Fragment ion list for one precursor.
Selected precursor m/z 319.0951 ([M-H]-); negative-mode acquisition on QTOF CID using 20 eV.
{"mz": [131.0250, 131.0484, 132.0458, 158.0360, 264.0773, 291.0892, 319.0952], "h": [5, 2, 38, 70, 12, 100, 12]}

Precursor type [M-H]-; M(neutral) = 319.0951 + 1.0073 = 320.1024 Da.
Elemental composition C16H12N6O2 (+0.6 ppm, RDBE 14), picked from 69 formulas within 10 ppm.
Proposed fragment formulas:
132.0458 C8H6NO-, loss of C8H5N5O
131.0250 C7H3N2O-, loss of C9H8N4O
Here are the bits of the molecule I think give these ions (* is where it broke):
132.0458 *c1cc2nc(C)ccc2o1
Here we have 5-methyl-N-[4-(1H-1,2,3,4-tetrazol-1-yl)phenyl]furo[3,2-b]pyridine-2-carboxamide, C16H12N6O2, whose SMILES is Cc1ccc2oc(C(=O)Nc3ccc(-n4cnnn4)cc3)cc2n1.
